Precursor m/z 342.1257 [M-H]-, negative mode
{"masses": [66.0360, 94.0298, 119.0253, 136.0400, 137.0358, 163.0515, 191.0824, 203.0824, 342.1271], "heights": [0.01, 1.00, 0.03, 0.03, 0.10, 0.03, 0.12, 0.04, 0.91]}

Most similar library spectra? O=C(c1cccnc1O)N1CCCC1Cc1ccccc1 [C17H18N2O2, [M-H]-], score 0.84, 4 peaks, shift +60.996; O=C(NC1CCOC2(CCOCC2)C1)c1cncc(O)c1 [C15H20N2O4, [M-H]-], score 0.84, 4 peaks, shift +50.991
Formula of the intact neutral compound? C18H18FN3O3
Translate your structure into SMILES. O=C(NC1CCN(C(=O)c2ccccc2F)CC1)c1ncccc1O
Instrument: Bruker timsTOF Pro 2
CE: 40 eV
Collision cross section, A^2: 186.5
